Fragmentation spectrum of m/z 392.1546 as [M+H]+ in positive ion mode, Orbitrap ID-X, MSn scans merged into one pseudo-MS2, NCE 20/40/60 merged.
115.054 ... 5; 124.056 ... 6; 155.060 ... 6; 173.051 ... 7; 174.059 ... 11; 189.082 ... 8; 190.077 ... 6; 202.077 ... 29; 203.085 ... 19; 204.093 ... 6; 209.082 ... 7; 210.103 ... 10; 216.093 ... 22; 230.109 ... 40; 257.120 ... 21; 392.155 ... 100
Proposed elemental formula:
C18H22FN5O2S
What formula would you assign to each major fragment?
230.109 C13H13FN3+; 216.093 C12H11FN3+; 202.077 C11H9FN3+
Identify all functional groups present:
sulfonamide, benzene ring, piperazine, pyrrolidine, pyrimidine, aryl fluoride
Structure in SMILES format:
O=S(=O)(N1CCCC1)N1CCN(c2ncnc(-c3ccccc3)c2F)CC1
